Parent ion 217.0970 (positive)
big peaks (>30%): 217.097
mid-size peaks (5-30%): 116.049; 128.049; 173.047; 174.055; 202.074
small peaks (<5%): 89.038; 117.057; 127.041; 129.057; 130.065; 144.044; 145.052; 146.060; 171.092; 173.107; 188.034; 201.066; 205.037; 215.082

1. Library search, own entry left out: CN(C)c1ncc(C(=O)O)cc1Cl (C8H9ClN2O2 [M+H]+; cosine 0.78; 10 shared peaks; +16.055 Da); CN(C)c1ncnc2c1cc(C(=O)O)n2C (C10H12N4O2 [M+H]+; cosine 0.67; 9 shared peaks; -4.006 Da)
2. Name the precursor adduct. [M+H]+
3. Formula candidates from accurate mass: C12H12N2O2 (-0.7 ppm), C9H16ClF3 (+2.1 ppm), C7H13ClN6 (+3.2 ppm)
4. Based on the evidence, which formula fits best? C12H12N2O2
5. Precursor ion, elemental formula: C12H13N2O2+
6. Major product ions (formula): 202.074 C11H10N2O2+, 201.066 C11H9N2O2+, 174.055 C10H8NO2+, 173.047 C10H7NO2+, 128.049 C9H6N+
7. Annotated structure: CN(C)c1cc(C(=O)O)c2ccccc2n1
8. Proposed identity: 2-(dimethylamino)quinoline-4-carboxylic acid
9. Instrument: Orbitrap ID-X
10. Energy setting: stepped or merged NCE 20/45/60
